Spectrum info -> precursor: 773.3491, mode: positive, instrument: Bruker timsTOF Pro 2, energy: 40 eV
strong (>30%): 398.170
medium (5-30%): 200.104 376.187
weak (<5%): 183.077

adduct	[2M+Na]+
formula	C19H25N3O5
groups	ester; amide; lactam; methoxy; benzene ring; piperazine
smiles	CCN1CCN(CC(=O)NC(CC(=O)OC)c2ccc(C)cc2)C(=O)C1=O
name	methyl 3-[2-(4-ethyl-2,3-dioxopiperazin-1-yl)acetamido]-3-(4-methylphenyl)propanoate
